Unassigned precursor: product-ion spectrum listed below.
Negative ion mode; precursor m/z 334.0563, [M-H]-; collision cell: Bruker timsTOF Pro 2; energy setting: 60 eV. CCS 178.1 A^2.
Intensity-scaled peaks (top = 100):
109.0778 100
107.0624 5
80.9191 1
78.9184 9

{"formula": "C15H18BrN3O", "smiles": "Cc1nn(CCC(=O)Nc2ccc(Br)cc2)c(C)c1C"}
